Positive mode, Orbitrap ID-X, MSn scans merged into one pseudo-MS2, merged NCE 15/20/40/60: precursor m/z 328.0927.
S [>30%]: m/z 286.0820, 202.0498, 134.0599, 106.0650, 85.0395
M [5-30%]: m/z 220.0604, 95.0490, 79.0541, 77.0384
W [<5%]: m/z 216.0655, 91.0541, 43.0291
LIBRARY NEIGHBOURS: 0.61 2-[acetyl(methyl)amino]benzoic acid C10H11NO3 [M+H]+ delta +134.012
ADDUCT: [M+H]+
NEUTRAL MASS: 327.0855
FORMULA: C16H13N3O5
DIAGNOSTIC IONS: 77.0384 = phenyl
RDBE: 12
SMILES: CC(=O)Oc1c(C(=O)c2nnc(C)o2)c(=O)n(C)c2ccccc12
